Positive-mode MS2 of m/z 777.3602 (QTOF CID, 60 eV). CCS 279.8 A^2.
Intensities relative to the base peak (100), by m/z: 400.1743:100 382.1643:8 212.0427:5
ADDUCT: [2M+Na]+
FORMULA: C21H23N5O2
